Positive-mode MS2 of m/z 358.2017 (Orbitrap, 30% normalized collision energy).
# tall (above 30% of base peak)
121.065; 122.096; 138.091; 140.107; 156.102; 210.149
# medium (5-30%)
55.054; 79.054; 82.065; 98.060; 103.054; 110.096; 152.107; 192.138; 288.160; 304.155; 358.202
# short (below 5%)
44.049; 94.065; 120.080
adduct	[M]+
formula	C21H28NO4+
class	Organic acids and derivatives > Hydroxy acids and derivatives > Beta hydroxy acids and derivatives
smiles	C[N+]1(CC2CC2)C2CC(OC(=O)C(CO)c3ccccc3)CC1C1OC12
name	cimetropium
